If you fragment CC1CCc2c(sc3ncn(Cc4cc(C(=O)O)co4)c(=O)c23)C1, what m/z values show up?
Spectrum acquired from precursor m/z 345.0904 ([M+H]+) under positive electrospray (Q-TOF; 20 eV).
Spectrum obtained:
+++ [above 30% of base peak] at m/z 125.024 [C6H5O3+],345.091 [C17H17N2O4S+].
++ [5-30%] at m/z 219.060 [C11H11N2OS+].
+ [below 5%] at m/z 107.013 [C6H3O2+].
Collision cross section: 185.2
